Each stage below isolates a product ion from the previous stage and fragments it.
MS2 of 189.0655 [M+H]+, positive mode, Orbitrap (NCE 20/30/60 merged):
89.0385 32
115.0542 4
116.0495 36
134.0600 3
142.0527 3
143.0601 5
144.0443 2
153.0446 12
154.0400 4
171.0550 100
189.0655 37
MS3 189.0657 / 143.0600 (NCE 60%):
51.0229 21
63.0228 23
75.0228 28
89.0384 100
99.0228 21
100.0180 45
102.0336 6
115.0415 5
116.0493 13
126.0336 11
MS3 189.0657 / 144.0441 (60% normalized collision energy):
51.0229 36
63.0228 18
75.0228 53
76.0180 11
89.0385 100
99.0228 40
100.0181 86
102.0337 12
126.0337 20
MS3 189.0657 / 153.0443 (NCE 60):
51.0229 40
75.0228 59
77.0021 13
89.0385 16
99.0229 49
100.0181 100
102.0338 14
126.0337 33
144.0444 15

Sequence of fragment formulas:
C10H9N2O2+, minus CH2O2 gives C9H7N2+
C10H9N2O2+, minus CH3NO gives C9H6NO+
C10H9N2O2+, minus H4O2 gives C10H5N2+
Neutral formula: C10H8N2O2
In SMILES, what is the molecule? O=C(O)c1ccccc1-c1cn[nH]c1
What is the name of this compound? 2-(1H-pyrazol-4-yl)benzoic acid
